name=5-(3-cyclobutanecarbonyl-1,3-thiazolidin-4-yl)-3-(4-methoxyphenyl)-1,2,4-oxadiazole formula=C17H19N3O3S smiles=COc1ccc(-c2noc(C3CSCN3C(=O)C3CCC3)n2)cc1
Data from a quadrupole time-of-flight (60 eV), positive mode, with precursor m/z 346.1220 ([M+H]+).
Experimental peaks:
strong (>30%): 88.022 [C3H6NS+] 122.061 [C7H8NO+]
medium (5-30%): 77.039 [C6H5+] 83.050 [C5H7O+] 107.050 [C7H7O+] 149.071 [C8H9N2O+] 161.071 [C9H9N2O+]
weak (<5%): 92.026 147.055 [C8H7N2O+] 204.077 [C10H10N3O2+]
Collision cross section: 180.5
